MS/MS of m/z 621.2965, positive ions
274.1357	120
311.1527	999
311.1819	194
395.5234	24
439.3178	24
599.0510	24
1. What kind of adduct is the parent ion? [2M+H]+
2. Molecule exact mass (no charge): 310.1448
3. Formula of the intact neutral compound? C16H23ClN2O2
4. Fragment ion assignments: 311.1527 C16H24ClN2O2+
5. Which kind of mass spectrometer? Bruker timsTOF Pro 2
6. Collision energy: 40 eV
7. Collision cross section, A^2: 249.2
